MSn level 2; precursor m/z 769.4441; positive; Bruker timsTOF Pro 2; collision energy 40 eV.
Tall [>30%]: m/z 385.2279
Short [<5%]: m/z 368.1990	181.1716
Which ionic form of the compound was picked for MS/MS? [2M+H]+. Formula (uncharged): C18H32N4O3S. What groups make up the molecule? primary amine, sulfonamide, urea, piperidine. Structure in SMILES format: CS(=O)(=O)N1CCCC(NC(=O)NCC2(N)C3CC4CC(C3)CC2C4)C1.
